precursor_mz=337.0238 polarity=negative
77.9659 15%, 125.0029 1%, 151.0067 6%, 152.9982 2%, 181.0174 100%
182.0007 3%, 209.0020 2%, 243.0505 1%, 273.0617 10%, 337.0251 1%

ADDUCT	[M-H]-
FORMULA	C12H13ClF2N2O3S
SMILES	NS(=O)(=O)c1ccc(C(=O)N2CC(CC(F)F)C2)cc1Cl
INSTRUMENT	Bruker timsTOF Pro 2
COLLISION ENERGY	40 eV
CCS	179.6
